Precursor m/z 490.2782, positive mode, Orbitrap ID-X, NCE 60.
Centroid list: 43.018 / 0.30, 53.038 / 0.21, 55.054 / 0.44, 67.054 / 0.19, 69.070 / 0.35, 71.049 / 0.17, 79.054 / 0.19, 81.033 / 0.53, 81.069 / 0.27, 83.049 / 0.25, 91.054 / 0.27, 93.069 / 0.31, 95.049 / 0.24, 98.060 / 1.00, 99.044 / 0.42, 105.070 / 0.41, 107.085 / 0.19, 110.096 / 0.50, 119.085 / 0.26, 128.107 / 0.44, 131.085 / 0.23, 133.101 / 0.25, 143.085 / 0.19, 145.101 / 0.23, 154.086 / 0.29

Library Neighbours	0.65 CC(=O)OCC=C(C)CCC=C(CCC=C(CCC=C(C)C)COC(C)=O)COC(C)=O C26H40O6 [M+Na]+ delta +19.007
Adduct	[M+H-H2O]+
Formula	C27H41NO8
Diagnostic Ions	69.070 = prenyl cation
Class	Fatty Acyls
Np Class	Fatty acids > Fatty amides
Groups	ester, amide, alcohol, epoxide
Smiles	CC(=O)OC(C)C=CC(=O)NC1CC(C)C(CC=C(C)C=CC2OC(C)(O)CC3(CO3)C2O)OC1C
